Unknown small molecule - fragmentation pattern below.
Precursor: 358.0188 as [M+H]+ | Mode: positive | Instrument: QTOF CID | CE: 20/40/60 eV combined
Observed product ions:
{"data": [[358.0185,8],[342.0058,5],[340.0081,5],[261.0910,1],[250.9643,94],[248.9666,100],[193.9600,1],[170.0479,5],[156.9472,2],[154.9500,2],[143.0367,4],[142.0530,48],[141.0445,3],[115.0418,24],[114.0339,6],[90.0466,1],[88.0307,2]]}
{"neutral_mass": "357.0113", "formula": "C16H12BrN3O2", "smiles": "c1ccc(Br)cc1-n1ccc(C(=O)Nc2ccccc2O)n1"}
